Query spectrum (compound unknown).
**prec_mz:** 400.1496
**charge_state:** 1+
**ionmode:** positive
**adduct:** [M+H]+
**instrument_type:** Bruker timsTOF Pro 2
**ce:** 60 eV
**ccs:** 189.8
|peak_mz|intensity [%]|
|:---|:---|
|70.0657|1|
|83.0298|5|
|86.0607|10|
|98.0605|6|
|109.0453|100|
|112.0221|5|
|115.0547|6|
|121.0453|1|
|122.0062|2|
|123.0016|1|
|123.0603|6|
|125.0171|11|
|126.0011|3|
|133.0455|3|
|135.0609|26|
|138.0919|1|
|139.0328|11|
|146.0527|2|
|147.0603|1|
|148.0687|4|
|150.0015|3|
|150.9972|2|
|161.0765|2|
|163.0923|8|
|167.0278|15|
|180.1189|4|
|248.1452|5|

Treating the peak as [M+H]+ leaves a neutral of 400.1496 - 1.0073 = 399.1423 Da.
formula_candidates=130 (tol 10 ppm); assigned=C21H22FN3O2S; error=+1.6 ppm; rdbe=12
Annotated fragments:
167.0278 C7H7N2OS+, loss of C14H16FNO
163.0923 C11H12F+, loss of C10H11N3O2S
139.0328 C6H7N2S+, loss of C15H16FNO2
135.0609 C9H8F+, loss of C12H15N3O2S
125.0171 C5H5N2S+, loss of C16H18FNO2
109.0453 C7H6F+, loss of C14H17N3O2S; fluorobenzyl
86.0607 C4H8NO+, loss of C17H15FN2OS
Confirmed: O=C(CCCc1nc(-c2cccs2)no1)N1CCCC1Cc1ccc(F)cc1 (C21H22FN3O2S).
